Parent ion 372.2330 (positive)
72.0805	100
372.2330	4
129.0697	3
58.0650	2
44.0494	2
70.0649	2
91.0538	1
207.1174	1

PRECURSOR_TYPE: [M+H]+
What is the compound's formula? C26H29NO
Ion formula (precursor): C26H30NO+
Formula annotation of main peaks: 129.0697 C10H9+, 72.0805 C4H10N+
Hallmark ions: 58.0650 = dimethyliminium
Chemical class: Phenylpropanoids and polyketides > Stilbenes
Biosynthetic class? Shikimates and Phenylpropanoids > Flavonoids
Proposed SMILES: CCC(=C(c1ccccc1)c1ccc(OCCN(C)C)cc1)c1ccccc1
Title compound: tamoxifen
It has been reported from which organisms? Streptomyces nigra, Aspergillus sclerotiorum
Instrument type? Orbitrap ID-X
Collision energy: 30% (normalized)
